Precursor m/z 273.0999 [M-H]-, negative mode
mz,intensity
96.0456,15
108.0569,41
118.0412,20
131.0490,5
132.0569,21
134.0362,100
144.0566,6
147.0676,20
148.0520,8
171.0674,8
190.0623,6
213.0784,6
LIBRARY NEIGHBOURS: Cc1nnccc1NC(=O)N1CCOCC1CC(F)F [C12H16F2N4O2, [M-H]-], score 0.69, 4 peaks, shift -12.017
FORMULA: C13H14N4O3
FRAGMENTS: 134.0362 C6H4N3O-, 132.0569 C7H6N3-, 118.0412 C6H4N3-, 108.0569 C5H6N3-, 96.0456 C5H6NO-
SMILES: CC(=O)Nc1cccnc1NC(=O)c1c(C)noc1C
INSTRUMENT: Bruker timsTOF Pro 2
COLLISION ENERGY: 40 eV
CCS: 162.3
